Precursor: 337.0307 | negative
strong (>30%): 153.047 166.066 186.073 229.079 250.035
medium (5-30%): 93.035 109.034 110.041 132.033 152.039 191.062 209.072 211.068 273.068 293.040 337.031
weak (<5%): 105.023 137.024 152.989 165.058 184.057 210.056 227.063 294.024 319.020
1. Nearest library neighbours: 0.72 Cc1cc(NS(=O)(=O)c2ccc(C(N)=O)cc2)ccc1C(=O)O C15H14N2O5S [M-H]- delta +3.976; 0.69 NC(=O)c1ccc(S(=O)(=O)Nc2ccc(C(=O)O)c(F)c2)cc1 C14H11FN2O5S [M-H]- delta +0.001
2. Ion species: [M-H]-
3. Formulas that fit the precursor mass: C11H13Cl2F5N2 (+1.1 ppm), C14H11FN2O5S (+2.1 ppm), C17H7F5O2 (+4.0 ppm), C15H12FO6P (+7.2 ppm); 125 CHNOPSFCl formulas within 10 ppm
4. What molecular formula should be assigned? C14H11FN2O5S
5. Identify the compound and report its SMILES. NC(=O)c1ccc(NS(=O)(=O)c2ccc(C(=O)O)cc2)c(F)c1
6. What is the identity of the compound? 4-[(4-carbamoyl-2-fluorophenyl)sulfamoyl]benzoic acid
7. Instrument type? Bruker timsTOF Pro 2
8. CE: 40 eV
9. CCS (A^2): 174.1
